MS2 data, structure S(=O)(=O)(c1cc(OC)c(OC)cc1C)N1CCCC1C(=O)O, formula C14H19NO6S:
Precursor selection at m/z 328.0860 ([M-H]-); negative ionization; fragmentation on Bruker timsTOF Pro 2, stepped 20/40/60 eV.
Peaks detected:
mz|RA (%)|annotation
93.0349|9|
121.0301|33|
136.0534|31|C8H8O2-
151.0768|29|C9H11O2-
200.0143|3|
215.0386|100|C9H11O4S-
328.0873|19|C14H18NO6S-
